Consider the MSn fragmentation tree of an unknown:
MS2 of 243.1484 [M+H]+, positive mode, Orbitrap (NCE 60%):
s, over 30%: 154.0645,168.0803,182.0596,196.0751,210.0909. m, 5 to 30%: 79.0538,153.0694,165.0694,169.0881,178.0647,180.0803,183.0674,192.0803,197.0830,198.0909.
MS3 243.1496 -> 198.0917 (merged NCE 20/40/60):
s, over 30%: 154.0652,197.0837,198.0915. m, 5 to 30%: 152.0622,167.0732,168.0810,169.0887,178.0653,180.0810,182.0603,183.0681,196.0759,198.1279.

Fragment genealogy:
C15H19N2O+ -(C2H7N)-> C13H12NO+
1. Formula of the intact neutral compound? C15H18N2O
2. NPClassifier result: Alkaloids > Pseudoalkaloids > Terpenoid alkaloids
3. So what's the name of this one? Huperzine A
4. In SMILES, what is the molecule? CC=C1C2C=C(C)CC1(N)c1ccc(=O)[nH]c1C2
5. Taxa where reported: Huperzia serrata, Phlegmariurus varius, Huperzia selago, Phlegmariurus yunnanensis and others
